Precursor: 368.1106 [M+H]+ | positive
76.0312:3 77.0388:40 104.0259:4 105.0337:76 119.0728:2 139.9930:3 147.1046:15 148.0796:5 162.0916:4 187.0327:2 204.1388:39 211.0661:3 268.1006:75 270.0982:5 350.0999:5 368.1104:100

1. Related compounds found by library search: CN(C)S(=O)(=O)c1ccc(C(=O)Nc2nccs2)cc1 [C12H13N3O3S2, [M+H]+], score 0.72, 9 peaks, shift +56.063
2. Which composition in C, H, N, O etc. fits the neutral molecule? C16H21N3O3S2
3. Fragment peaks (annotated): 268.1006 C13H18NO3S+, 105.0337 C7H5O+, 77.0388 C6H5+
4. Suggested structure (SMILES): CCCN(CCC)S(=O)(=O)c1ccc(C(=O)Nc2nccs2)cc1
5. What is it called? 4-(dipropylsulfamoyl)-N-(1,3-thiazol-2-yl)benzamide
6. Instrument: Bruker timsTOF Pro 2
7. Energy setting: stepped 20/40/60 eV
8. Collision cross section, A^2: 196.1
